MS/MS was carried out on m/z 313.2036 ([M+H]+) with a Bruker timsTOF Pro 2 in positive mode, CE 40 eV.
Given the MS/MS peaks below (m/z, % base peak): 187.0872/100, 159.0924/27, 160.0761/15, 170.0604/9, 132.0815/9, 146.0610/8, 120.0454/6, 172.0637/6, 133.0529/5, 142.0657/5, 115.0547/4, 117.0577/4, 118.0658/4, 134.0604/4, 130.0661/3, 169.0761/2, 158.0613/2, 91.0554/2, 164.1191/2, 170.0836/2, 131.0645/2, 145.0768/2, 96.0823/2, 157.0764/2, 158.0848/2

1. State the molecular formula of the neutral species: C18H24N4O
2. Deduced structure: COc1ccccc1-n1nccc1CN1CC2CCCNC2C1
3. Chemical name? 5-{[(4aS,7aS)-octahydro-1H-pyrrolo[3,4-b]pyridin-6-yl]methyl}-1-(2-methoxyphenyl)-1H-pyrazole
